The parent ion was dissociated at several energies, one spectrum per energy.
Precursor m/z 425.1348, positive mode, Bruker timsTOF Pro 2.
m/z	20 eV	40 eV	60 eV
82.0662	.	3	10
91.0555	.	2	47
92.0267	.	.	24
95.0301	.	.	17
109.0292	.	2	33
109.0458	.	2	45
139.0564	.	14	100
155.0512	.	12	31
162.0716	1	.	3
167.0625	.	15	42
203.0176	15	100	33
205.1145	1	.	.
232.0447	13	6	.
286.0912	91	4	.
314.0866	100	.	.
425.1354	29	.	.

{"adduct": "[M+H]+", "fragments": "314.0866 C14H17FNO4S+, 286.0912 C13H17FNO3S+, 203.0176 C8H8FO3S+", "formula": "C20H22F2N2O4S", "smiles": "O=C(Nc1ccc(F)cc1)C1CCN(S(=O)(=O)c2ccc(OCCF)cc2)CC1"}
